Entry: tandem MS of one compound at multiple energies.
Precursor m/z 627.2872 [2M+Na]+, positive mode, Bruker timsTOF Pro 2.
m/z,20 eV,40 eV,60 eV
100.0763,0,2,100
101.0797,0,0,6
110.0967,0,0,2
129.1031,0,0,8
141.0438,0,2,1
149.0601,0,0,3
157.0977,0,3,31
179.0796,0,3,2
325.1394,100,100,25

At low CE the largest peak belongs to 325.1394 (C14H18N6NaO2+); by high CE, 100.0763 (C5H10NO+) is largest.
Which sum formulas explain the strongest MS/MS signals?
325.1394 C14H18N6NaO2+, 157.0977 C7H13N2O2+, 100.0763 C5H10NO+
What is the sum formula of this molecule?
C14H18N6O2
SMILES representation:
c1cccc(-n2nnnc2CN2CCOC(C)C2C(N)=O)c1
